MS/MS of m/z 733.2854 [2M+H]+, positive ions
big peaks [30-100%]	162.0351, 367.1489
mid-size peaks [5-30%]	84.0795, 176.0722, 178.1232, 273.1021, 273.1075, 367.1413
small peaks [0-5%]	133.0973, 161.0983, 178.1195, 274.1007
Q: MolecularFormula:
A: C21H19FN2O3
Q: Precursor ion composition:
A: C42H39F2N4O6+
Q: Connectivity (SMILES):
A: O=C(c1cc(-c2cccc(F)c2)no1)N1CCC(c2ccc(O)cc2)CC1
Q: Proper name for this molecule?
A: 4-{1-[3-(3-fluorophenyl)-1,2-oxazole-5-carbonyl]piperidin-4-yl}phenol
Q: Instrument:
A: Bruker timsTOF Pro 2
Q: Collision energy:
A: 60 eV
Q: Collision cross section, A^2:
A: 281.7
